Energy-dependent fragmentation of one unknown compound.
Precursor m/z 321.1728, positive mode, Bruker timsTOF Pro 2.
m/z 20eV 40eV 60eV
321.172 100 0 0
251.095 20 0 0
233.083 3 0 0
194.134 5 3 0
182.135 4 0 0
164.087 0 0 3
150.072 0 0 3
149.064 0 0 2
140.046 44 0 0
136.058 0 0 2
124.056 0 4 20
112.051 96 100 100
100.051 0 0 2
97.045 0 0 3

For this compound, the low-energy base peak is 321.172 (C16H22FN4O2+) and the high-energy base peak is 112.051 (C4H6N3O+).
How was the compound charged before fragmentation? [M+H]+. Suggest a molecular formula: C16H21FN4O2. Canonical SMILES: Cn1cnn(CC(=O)N(CC(C)(C)C)c2ccc(F)cc2)c1=O.
